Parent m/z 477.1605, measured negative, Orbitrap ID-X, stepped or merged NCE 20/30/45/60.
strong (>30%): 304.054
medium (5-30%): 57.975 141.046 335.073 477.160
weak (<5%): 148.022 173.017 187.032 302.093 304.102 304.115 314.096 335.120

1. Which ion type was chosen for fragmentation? [M-H]-
2. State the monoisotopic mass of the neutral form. 478.1675
3. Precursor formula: C25H25N4O4S-
4. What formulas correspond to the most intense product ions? 304.054 C17H10N3OS-, 302.093 C18H12N3O2-, 57.975 CNS-
5. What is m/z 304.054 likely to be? C17H10N3OS-
6. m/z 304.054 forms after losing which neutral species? C8H15NO3
7. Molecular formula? C25H26N4O4S
8. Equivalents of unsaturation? 15
9. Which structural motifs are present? amide; methoxy; thioether; benzene ring; indole; pyrimidine
10. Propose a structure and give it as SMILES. COc1ccc(C)cc1-n1c(SCC(=O)NCC2CCCO2)nc2c([nH]c3ccccc32)c1=O
